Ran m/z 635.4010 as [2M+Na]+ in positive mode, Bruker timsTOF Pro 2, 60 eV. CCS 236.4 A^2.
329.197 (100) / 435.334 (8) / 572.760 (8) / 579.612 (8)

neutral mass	306.2056
formula	C16H26N4O2
precursor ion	C32H52N8NaO4+
